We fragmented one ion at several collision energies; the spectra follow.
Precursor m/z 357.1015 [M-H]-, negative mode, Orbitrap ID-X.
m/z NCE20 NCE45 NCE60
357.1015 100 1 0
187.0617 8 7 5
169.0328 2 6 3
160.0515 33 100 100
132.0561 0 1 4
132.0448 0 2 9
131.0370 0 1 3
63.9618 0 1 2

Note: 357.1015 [C17H17N4O3S-] is the top peak at low CE, replaced by 160.0515 [C8H6N3O-] once the energy is high.
fragments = 160.0515 C8H6N3O-
formula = C17H18N4O3S
smiles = CCc1ccccc1S(=O)(=O)N1CCc2nc3cc[nH]n3c(=O)c2C1
